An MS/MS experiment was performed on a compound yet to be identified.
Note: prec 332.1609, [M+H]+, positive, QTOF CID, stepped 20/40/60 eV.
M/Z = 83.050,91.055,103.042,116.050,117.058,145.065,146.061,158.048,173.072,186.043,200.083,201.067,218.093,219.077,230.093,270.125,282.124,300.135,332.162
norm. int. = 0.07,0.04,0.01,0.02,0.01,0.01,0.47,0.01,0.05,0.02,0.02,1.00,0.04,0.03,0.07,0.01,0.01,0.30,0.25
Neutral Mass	331.1532
Precursor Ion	C17H22N3O4+
Formula	C17H21N3O4
Smiles	c1cc(-c2cc(C(=O)NC3COCCC3OC)[nH]n2)ccc1OC
